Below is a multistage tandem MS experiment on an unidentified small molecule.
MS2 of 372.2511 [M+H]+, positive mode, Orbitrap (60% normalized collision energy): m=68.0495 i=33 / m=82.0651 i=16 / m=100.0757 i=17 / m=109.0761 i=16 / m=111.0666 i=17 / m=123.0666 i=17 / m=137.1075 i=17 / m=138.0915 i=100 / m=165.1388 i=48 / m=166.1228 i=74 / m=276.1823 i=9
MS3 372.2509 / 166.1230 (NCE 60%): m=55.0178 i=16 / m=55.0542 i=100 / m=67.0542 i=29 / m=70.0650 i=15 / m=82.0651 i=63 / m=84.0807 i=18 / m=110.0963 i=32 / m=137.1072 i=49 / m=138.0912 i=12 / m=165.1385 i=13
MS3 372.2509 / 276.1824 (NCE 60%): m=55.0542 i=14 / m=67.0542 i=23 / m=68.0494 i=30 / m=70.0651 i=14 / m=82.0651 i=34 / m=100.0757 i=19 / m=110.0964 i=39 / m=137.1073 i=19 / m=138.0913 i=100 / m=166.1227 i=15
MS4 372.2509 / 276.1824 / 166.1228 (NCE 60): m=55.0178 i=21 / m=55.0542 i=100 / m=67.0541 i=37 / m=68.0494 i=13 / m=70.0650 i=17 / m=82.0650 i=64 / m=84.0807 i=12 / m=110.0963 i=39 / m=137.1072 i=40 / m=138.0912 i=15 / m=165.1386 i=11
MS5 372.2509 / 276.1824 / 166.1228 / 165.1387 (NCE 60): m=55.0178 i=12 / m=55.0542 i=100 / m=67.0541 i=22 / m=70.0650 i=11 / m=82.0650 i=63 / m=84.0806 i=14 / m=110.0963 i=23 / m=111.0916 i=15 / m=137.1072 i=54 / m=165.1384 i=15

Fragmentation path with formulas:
C19H30N7O+, minus C9H14N6 gives C10H16NO+
C19H30N7O+, minus C5H8N2 gives C14H22N5O+, minus C4H6N4 gives C10H16NO+
Formula: C19H29N7O
Smiles: Cc1cc(C)n(Cc2nnc(N3CCC(N4CCCCC4=O)CC3)n2C)n1
